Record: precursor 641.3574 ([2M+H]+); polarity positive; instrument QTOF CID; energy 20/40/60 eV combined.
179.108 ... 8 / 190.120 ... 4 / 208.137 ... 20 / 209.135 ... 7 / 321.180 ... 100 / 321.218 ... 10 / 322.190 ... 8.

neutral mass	320.1736
formula	C17H24N2O4
fragments	321.180 C17H25N2O4+, 179.108 C11H15O2+
rdbe	7
smiles	COc1cc2c(cc1OC)CCN(C(=O)C1CNCCO1)CC2
